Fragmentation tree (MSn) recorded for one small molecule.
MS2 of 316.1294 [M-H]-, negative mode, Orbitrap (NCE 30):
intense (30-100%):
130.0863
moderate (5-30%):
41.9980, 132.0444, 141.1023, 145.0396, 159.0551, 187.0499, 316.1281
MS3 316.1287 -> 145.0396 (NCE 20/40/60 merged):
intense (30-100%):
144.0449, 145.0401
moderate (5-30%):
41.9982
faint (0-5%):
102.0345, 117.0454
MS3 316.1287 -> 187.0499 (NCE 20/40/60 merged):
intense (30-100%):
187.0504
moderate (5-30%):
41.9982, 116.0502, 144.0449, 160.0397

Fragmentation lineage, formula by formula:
C16H18N3O4- -(C6H11NO2)-> C10H7N2O2-
Formula	C16H19N3O4
Smiles	C(C(=O)NC(CC(C)C)C(=O)O)n1ncc2ccccc2c1=O
